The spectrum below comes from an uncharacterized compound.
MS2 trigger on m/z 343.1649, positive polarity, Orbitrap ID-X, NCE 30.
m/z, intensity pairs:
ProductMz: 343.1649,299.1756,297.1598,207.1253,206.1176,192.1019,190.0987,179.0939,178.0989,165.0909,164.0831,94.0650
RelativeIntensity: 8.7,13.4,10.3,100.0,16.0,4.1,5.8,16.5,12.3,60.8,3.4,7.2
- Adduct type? [M+H]+
- Elemental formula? C19H22N2O4
- What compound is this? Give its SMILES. COc1cc2c(cc1OC)CCN(C(C(=O)O)c1cccnc1)CC2
